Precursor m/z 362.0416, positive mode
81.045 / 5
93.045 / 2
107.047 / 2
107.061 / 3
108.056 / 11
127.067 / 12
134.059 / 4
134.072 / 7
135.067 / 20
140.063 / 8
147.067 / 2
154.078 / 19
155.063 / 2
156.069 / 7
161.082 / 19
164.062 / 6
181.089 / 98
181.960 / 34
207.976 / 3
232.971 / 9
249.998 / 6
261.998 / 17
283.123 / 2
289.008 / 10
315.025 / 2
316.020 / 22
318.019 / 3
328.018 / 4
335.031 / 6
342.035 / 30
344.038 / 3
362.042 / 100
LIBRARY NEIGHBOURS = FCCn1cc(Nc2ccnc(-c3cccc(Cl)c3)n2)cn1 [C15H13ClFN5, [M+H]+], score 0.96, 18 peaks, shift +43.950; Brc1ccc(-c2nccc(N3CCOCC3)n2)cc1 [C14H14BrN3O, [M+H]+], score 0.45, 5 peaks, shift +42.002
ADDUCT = [M+H]+
FORMULA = C15H13BrFN5
FRAGMENTS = 342.035 C15H13BrN5+; 328.018 C14H11BrN5+; 316.020 C13H11BrN5+; 249.998 C10H9BrN3+; 232.971 C10H6BrN2+; 108.056 C5H6N3+; 81.045 C4H5N2+
NAME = 2-(4-bromophenyl)-N-[1-(2-fluoroethyl)-1H-pyrazol-4-yl]pyrimidin-4-amine
SMILES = FCCn1cc(Nc2ccnc(-c3ccc(Br)cc3)n2)cn1
INSTRUMENT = Bruker timsTOF Pro 2
COLLISION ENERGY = 40 eV
CCS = 178.3
